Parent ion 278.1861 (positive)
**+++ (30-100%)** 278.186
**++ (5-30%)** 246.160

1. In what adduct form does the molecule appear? [M+H]+
2. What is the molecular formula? C15H23N3O2
3. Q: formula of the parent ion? C15H24N3O2+
4. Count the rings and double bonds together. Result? 6
5. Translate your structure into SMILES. C(NC(=O)C1CCc2nccn2C1)C1(OC)CCCC1
6. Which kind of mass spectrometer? Orbitrap ID-X
7. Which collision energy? NCE 20%
